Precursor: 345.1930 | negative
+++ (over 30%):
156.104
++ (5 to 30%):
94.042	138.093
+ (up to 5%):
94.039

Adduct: [M-H]-
Candidate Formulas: C16H28F2N4S (0.0 ppm), C18H26N4O3 (-0.6 ppm), C13H29F3N4OS (-3.3 ppm), C12H28F2N4O5 (-7.2 ppm); 27 CHNOPSFCl formulas within 10 ppm
Formula: C18H26N4O3
Smiles: O=C(O)CCC1CCCCN1C(=O)C1CCN(c2cnccn2)CC1
Instrument: Bruker timsTOF Pro 2
Collision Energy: 40 eV
Ccs: 197.0
